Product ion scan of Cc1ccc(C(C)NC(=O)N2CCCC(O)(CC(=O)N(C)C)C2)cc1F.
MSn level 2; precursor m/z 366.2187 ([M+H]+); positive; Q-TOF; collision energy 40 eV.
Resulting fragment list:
[72.045,32] <C3H6NO+>,[96.081,999] <C6H10N+>,[115.055,21] <C9H7+>,[117.070,26] <C9H9+>,[124.076,118] <C7H10NO+>,[137.077,157] <C9H10F+>,[140.108,119] <C8H14NO+>,[142.087,53] <C7H12NO2+>,[152.107,24] <C9H14NO+>,[169.134,601] <C9H17N2O+>,[187.145,197] <C9H19N2O2+>,[195.114,58],[213.124,161] <C10H17N2O3+>
